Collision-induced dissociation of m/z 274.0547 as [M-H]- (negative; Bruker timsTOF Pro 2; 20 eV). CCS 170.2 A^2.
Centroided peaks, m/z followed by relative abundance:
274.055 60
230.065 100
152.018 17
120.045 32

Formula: C14H13NO3S
Fragments: 230.065 C13H12NOS-, 152.018 C7H6NOS-, 120.045 C7H6NO-
Neutral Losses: CO2 (carbon dioxide) to 230.065
Groups: carboxylic acid; amide; benzene ring; thiophene
Smiles: O=C(O)c1cccc(C(=O)NCCc2ccsc2)c1
